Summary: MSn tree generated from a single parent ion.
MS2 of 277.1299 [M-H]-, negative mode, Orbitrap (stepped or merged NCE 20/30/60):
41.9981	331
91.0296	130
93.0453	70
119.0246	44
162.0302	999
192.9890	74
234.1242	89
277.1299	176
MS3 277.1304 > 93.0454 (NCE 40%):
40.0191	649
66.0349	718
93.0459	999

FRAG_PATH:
C13H17N4O3- -(C8H12N2O3)-> C5H5N2-
Chemical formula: C13H18N4O3
Structure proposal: CN(CC1CCOC1)C(=O)Nc1cccc(C(N)=O)n1
